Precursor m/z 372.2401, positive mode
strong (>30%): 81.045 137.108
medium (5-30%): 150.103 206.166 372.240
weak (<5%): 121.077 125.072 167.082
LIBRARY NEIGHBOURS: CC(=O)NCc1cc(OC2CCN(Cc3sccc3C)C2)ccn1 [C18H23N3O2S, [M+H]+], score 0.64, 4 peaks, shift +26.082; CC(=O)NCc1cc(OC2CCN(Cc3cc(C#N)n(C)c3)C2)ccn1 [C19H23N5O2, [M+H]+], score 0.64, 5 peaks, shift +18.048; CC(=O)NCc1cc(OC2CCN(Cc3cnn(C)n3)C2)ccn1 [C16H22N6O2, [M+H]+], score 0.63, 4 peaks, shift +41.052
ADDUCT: [M+H]+
NEUTRAL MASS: 371.2321
CANDIDATE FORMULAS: C12H31ClFN9O (+1.1 ppm), C20H29N5O2 (+1.9 ppm), C15H27F2N9 (-7.9 ppm); 30 CHNOPSFCl formulas within 10 ppm
FORMULA: C20H29N5O2
FRAGMENTS: 206.166 C12H20N3+; 150.103 C8H12N3+; 137.108 C8H13N2+; 81.045 C4H5N2+
GROUPS: amide, tertiary amine, pyridine, pyrrolidine, pyrazole
NAME: N-{[4-({1-[(1-tert-butyl-1H-pyrazol-4-yl)methyl]pyrrolidin-3-yl}oxy)pyridin-2-yl]methyl}acetamide
SMILES: CC(=O)NCc1cc(OC2CCN(Cc3cnn(C(C)(C)C)c3)C2)ccn1
INSTRUMENT: Bruker timsTOF Pro 2
COLLISION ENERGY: stepped 20/40/60 eV
CCS: 189.3
